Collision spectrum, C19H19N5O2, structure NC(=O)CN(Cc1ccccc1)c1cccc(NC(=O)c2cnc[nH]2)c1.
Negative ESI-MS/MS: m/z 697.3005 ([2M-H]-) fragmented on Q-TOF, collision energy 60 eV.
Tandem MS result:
| mass/charge | relative abundance | Annotation |
| :-: | :-: | :-: |
| 348.145 | 100 | C19H18N5O2- |
| 213.078 | 33 | C11H9N4O- |
| 185.060 | 3 |  |
CCS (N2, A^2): 261.9
